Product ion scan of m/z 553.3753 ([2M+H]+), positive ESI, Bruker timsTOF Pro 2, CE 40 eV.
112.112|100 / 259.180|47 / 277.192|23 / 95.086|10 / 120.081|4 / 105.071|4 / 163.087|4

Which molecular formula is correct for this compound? C16H24N2O2
Note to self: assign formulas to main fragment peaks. 277.192 C16H25N2O2+, 259.180 C16H23N2O+, 120.081 C8H10N+, 112.112 C7H14N+, 95.086 C7H11+
Which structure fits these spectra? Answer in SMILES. CCC1(CNC(=O)NCc2cccc(CO)c2)CCC1
Best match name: 3-[(1-ethylcyclobutyl)methyl]-1-{[3-(hydroxymethyl)phenyl]methyl}urea
